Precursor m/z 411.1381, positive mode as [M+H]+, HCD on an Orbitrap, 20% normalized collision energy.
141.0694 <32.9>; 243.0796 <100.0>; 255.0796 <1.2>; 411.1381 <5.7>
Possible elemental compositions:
C18H25ClF2O6 (+0.1 ppm), C14H30Cl2FN2O4P (+1.0 ppm), C22H22N2O4S (+1.9 ppm), C20H27O5PS (-2.1 ppm), C14H26N4O6S2 (+3.5 ppm); 102 CHNOPSFCl formulas within 5 ppm
State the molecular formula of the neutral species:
C22H22N2O4S
Product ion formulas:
243.0796 C10H15N2O3S+
Structure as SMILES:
c1(NC(=O)Cc2cccc3ccccc23)cc(N2CCCS2(=O)=O)ccc1OC
